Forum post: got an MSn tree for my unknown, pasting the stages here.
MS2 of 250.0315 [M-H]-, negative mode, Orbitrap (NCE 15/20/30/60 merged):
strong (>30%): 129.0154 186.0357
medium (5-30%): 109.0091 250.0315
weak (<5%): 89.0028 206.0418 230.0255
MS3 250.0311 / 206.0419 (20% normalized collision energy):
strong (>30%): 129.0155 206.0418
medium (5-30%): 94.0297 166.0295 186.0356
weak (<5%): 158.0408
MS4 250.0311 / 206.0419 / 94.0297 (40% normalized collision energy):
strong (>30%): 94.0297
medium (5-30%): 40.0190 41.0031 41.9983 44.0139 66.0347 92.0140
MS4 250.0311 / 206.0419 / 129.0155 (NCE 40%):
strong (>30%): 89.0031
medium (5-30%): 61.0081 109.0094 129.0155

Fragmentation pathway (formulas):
C12H6F2NO3-, minus CO2 gives C11H6F2NO-, minus C6H2F2 gives C5H4NO-
C12H6F2NO3-, minus CO2 gives C11H6F2NO-, minus C5H3N gives C6H3F2O-
What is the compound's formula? C12H7F2NO3
Structure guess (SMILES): O=C(O)c1ccnc(Oc2ccc(F)cc2F)c1
Can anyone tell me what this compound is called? 2-(2,4-difluorophenoxy)pyridine-4-carboxylic acid
